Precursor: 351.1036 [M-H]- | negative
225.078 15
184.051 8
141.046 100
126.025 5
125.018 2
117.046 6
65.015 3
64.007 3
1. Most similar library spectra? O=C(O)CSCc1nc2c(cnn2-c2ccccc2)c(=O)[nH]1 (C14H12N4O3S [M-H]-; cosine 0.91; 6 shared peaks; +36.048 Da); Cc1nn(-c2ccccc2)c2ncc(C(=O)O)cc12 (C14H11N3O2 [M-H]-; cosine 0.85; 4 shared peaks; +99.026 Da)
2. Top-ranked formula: C17H16N6OS
3. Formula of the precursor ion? C17H15N6OS-
4. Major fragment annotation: 225.078 C12H9N4O-; 126.025 C5H6N2S-
5. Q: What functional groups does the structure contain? thioether, benzene ring, imidazole, pyrazole, pyrimidine
6. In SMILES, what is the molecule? Cc1nc(SCc2nc3c(cnn3-c3ccccc3)c(=O)[nH]2)[nH]c1C
7. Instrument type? Bruker timsTOF Pro 2
8. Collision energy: 60 eV
9. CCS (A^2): 186.7
